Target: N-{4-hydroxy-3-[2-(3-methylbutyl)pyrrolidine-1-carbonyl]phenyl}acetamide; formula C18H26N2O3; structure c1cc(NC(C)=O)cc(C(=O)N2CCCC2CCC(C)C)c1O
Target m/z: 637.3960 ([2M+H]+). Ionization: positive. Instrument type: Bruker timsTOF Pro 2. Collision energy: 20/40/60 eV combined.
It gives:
142.1601 <9> C9H20N+, 145.0652 <4>, 178.0508 <16> C9H8NO3+, 319.2029 <100> C18H27N2O3+
Collision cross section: 251.5
